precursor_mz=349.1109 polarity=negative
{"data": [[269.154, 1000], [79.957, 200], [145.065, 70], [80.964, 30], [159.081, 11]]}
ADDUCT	[M-H]-
FORMULA	C18H22O5S
PRECURSOR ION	C18H21O5S-
FRAGMENTS	269.154 C18H21O2-
NP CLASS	Terpenoids; Steroids
SMILES	CC12CCC3c4ccc(OS(=O)(=O)O)cc4CCC3C1CCC2=O
NAME	Estrone sulfate
MAIN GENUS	Homo
INSTRUMENT	Orbitrap ID-X
COLLISION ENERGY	60% (normalized)
